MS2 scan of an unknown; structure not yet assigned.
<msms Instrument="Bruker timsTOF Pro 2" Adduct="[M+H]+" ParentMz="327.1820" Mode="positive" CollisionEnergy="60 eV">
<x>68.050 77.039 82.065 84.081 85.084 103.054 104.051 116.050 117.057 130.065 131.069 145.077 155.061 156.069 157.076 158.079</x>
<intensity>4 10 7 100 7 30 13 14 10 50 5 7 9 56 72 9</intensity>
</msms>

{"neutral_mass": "326.1743", "precursor_ion": "C18H23N4O2+", "fragments": "157.076 C10H9N2+, 156.069 C10H8N2+, 84.081 C5H10N+", "diagnostic_ions": "77.039 = phenyl", "formula": "C18H22N4O2", "rdbe": "10", "groups": "amide, benzene ring, pyrrolidine, imidazole", "smiles": "CC(=O)N1CCC(C)(C(=O)NCc2nccn2-c2ccccc2)C1", "name": "1-acetyl-3-methyl-N-[(1-phenyl-1H-imidazol-2-yl)methyl]pyrrolidine-3-carboxamide"}
